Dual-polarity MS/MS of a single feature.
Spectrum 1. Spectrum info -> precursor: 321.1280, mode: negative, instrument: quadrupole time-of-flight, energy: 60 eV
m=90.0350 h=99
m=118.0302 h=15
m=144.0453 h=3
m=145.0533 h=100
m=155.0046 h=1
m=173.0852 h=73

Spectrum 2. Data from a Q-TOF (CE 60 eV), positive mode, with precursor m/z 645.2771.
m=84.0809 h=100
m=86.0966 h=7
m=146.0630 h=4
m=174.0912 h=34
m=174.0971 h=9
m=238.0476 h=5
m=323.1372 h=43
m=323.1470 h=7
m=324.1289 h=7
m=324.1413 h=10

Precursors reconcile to 322.1353 from 321.1280 as [M-H]-; 322.1349 from 645.2771 as [2M+H]+.
{"formula": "C16H22N2O3S", "fragments": "from the [M-H]- precursor, 173.0852 C11H11NO-, 145.0533 C9H7NO-, 144.0453 C9H6NO-, 118.0302 C7H4NO-, 90.0350 C6H4N-", "smiles": "O=C(Nc1cccc(S(=O)(=O)N2CCCCC2)c1)C1CCC1"}
